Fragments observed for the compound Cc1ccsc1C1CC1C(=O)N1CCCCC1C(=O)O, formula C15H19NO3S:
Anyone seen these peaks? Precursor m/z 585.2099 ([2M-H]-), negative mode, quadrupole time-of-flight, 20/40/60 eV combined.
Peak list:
Mass:
163.022,205.088,292.102
rel. int.:
14,2,100
CCS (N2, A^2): 230.8
